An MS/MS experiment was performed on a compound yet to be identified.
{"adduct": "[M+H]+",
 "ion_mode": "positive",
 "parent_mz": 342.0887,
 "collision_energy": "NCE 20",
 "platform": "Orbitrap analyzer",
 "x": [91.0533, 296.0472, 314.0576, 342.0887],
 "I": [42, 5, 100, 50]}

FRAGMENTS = 314.0576 C17H13ClNO3+; 296.0472 C17H11ClNO2+
NEUTRAL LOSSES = C2H4 (ethylene) to 314.0576, C2H6O (ethanol) to 296.0472
FORMULA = C19H16ClNO3
SMILES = c1(C(=O)OCC)cnc2cc(Cl)ccc2c1OCc1ccccc1
